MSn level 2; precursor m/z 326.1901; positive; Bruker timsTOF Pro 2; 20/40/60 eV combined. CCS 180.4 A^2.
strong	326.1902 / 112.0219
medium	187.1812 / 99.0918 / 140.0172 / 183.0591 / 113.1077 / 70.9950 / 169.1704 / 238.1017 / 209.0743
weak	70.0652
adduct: [M+H]+
formula: C16H27N3O2S
smiles: Cc1nc(CC(=O)N2CCN(CC(O)C(C)(C)C)CC2)cs1
name: 1-[4-(2-hydroxy-3,3-dimethylbutyl)piperazin-1-yl]-2-(2-methyl-1,3-thiazol-4-yl)ethan-1-one
